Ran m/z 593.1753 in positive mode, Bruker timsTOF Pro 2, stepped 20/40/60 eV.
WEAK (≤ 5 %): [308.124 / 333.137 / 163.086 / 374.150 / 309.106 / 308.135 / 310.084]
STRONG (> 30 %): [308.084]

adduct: [2M+Na]+
formula: C15H15N3OS
precursor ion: C30H30N6NaO2S2+
fragments: 308.084 C15H15N3NaOS+
smiles: CC(C)c1csc(Cn2ncc3ccccc3c2=O)n1
